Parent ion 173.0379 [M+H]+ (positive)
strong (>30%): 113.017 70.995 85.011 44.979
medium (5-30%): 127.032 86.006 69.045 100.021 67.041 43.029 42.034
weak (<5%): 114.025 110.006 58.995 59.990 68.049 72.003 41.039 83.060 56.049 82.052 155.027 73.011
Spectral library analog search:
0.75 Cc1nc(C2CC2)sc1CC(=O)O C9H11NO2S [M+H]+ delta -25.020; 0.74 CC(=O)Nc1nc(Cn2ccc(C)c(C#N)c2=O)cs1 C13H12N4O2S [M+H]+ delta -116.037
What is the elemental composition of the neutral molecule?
C6H8N2O2S
Assign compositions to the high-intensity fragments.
127.032 C5H7N2S+, 114.025 C4H6N2S+, 113.017 C4H5N2S+, 100.021 C4H6NS+, 86.006 C3H4NS+
Predicted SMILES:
Nc1nc(CCC(=O)O)cs1
Instrument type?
Orbitrap ID-X
Which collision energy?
NCE 60
